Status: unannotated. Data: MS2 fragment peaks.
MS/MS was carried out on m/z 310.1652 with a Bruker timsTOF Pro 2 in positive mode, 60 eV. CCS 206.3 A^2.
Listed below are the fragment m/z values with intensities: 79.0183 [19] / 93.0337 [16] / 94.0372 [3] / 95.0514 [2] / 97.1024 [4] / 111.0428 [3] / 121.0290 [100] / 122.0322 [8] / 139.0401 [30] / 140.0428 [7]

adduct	[M+H]+
formula	C16H23NO5
smiles	Cc1oc(CNC(=O)COC2CCCC(C)C2)cc1C(=O)O
